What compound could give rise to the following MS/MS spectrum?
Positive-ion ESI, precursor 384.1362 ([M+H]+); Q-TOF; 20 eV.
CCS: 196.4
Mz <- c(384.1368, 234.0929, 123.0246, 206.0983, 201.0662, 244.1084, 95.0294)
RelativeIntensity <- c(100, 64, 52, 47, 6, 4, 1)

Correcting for [M+H]+, the parent compound comes out at 384.1362 - 1.0073 = 383.1289 Da.
Of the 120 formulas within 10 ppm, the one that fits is C20H18FN3O4 (+2.1 ppm, RDBE 13).
Product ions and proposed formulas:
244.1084 C13H14N3O2+, loss of C7H5FO2
234.0929 C13H13FNO2+, loss of C7H6N2O2
206.0983 C12H13FNO+, loss of C8H6N2O3
201.0662 C11H9N2O2+, loss of C9H10FNO2
123.0246 C7H4FO+, loss of C13H15N3O3
Substructures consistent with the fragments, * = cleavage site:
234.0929 *C(=O)C1CCN(C(=O)c2ccc(F)cc2)CC1
206.0983 *C1CCN(C(=O)c2ccc(F)cc2)CC1
123.0246 *C(=O)c1ccc(F)cc1
The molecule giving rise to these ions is O=C(Nc1ccc2oc(=O)[nH]c2c1)C1CCN(C(=O)c2ccc(F)cc2)CC1 (C20H18FN3O4).
